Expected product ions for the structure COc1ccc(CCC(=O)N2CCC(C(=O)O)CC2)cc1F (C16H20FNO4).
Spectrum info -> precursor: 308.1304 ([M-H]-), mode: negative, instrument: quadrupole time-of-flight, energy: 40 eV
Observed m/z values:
110.0177	9	C6H3FO-
125.0407	11	C7H6FO-
128.0723	100	C6H10NO2-
137.0412	74	C8H6FO-
152.0700	2	C8H10NO2-
164.0304	2
165.0357	7	C9H6FO2-
248.1101	16	C14H15FNO2-
